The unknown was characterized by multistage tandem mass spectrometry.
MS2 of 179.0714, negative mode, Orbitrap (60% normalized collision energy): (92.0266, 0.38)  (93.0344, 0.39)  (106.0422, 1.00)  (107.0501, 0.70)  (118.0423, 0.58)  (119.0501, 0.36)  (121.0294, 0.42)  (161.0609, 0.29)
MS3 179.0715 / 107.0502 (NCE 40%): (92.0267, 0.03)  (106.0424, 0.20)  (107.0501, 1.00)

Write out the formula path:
C10H11O3-, minus C3H4O2 gives C7H7O-
{"adduct": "[M-H]-", "formula": "C10H12O3", "class": "Organooxygen compounds / Carbonyl compounds", "smiles": "CC(=O)c1ccc(O)c(CCO)c1"}
